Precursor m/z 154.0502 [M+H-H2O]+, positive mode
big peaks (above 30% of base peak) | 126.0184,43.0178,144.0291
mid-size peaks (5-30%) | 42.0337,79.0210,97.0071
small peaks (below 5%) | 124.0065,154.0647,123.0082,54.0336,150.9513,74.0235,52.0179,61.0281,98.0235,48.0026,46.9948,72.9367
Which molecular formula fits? C7H9NO4. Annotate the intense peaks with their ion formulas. 126.0184 C5H4NO3+, 123.0082 C6H3O3+, 54.0336 C3H4N+, 43.0178 C2H3O+. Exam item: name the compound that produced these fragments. 5-Ethoxy-2-methyloxazole-4-carboxylic acid. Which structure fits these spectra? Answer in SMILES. O(CC)c1oc(C)nc1C(=O)O. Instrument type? Orbitrap ID-X, MSn scans merged into one pseudo-MS2. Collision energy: stepped or merged NCE 15/20/40/60.
